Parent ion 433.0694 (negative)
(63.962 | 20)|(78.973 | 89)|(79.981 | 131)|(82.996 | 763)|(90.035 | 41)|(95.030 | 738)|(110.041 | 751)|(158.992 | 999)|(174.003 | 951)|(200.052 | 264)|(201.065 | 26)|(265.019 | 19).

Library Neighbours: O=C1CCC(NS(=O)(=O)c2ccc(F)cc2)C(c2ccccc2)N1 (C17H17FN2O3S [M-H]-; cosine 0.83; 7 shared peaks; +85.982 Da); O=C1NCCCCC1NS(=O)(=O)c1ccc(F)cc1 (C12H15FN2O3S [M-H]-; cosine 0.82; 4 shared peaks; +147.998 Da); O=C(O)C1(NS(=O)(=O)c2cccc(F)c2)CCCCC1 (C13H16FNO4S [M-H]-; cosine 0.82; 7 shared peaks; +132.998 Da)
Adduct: [M-H]-
Neutral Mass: 434.0770
Formula: C20H19FN2O4S2
Fragments: 174.003 C6H5FNO2S-; 158.992 C6H4FO2S-; 82.996 C4H3S-
Smiles: N(CC(=O)NCc1cccs1)(c1ccccc1OC)S(=O)(=O)c1ccc(F)cc1
Instrument: Bruker timsTOF Pro 2
Collision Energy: 60 eV
Ccs: 195.1
